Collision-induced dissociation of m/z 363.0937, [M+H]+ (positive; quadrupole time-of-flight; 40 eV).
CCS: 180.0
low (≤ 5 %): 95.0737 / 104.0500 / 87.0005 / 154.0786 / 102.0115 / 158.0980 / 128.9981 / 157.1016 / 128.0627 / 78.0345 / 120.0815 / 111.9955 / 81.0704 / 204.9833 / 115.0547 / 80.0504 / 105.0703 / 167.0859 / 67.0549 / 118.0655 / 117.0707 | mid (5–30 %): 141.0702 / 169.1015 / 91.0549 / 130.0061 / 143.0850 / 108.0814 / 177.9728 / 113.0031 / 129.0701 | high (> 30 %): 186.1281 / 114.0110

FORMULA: C18H19ClN2O2S
GROUPS: sulfonamide, benzene ring, pyridine, pyrrolidine, aryl chloride
SMILES: O=S(=O)(c1cncc(Cl)c1)N1CC(c2ccccc2)C2(CCC2)C1
